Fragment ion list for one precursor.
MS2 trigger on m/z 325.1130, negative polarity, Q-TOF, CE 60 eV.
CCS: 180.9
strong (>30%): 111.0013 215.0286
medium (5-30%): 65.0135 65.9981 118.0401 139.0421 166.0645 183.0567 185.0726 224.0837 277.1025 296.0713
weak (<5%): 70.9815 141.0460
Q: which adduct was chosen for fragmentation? [M-H]-
Provide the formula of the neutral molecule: C17H18N4OS
SMILES: [nH]1c(SCc2nccn2CC)nc(=O)c(C)c1-c1ccccc1
